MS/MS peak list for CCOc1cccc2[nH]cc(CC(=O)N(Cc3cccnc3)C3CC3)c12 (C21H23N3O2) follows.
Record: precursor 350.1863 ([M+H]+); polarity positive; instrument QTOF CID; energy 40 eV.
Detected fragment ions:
m/z | Int. | Annotation
:-: | :-: | :-:
92.050 | 27 | C6H6N+
94.065 | 13 | C6H8N+
118.066 | 3 | C8H8N+
120.068 | 6 | C7H8N2+
130.066 | 14 | C9H8N+
131.073 | 20 | C9H9N+
132.081 | 12 | C9H10N+
145.052 | 3 | C9H7NO+
146.060 | 34 | C9H8NO+
146.097 | 55 | C10H12N+
149.108 | 38 | C9H13N2+
156.081 | 3 | C11H10N+
159.068 | 4 | C10H9NO+
174.054 | 6 | C10H8NO2+
174.092 | 100 | C11H12NO+
